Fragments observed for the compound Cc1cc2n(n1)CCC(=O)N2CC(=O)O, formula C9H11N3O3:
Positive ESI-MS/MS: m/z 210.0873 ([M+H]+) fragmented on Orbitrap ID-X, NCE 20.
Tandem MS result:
# medium, 5 to 30%
164.082 [C8H10N3O+], 156.077 [C6H10N3O2+], 110.071 [C5H8N3+]
# strong, over 30%
210.087 [C9H12N3O3+]
